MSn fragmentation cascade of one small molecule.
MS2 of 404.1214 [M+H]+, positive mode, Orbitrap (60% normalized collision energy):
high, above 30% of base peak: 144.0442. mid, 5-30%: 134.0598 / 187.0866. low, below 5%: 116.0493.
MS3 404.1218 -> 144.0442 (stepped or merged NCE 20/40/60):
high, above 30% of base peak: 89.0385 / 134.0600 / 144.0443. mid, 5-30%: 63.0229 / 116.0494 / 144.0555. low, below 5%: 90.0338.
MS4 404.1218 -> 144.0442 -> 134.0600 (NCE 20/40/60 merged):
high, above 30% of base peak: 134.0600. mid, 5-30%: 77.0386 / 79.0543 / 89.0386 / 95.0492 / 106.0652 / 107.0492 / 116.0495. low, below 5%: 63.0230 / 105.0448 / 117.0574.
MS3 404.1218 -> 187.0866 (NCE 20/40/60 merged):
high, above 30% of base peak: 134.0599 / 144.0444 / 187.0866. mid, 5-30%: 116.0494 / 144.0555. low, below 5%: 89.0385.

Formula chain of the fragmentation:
C20H17F3N3O3+ -(C11H11F3N2O2)-> C9H6NO+
C20H17F3N3O3+ -(C9H6F3NO2)-> C11H11N2O+
FORMULA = C20H16F3N3O3
SMILES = O=C1NCCN(C(=O)c2ccc3cc[nH]c3c2)C1c1ccc(OC(F)(F)F)cc1
